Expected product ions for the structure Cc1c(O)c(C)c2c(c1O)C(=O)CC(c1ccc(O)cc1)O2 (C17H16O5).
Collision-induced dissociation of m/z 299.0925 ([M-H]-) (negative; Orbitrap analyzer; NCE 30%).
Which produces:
179.0347=100.0 "C9H7O4-",299.0922=70.0 "C17H15O5-",119.0499=57.0 "C8H7O-",135.0449=28.8 "C8H7O2-",205.0507=12.1 "C11H9O4-",93.0342=11.9 "C6H5O-",193.0500=11.2 "C10H9O4-",111.0452=6.9 "C6H7O2-"
